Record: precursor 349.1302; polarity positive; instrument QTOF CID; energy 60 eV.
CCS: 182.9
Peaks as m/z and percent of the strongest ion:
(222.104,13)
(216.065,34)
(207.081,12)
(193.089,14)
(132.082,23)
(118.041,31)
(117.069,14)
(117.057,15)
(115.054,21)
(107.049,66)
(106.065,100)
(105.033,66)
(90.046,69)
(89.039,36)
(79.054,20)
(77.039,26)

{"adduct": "[M+H]+", "formula": "C19H16N4O3", "smiles": "O=C(Nc1cccc2cn[nH]c12)c1ccc(CN2C(=O)CCC2=O)cc1"}
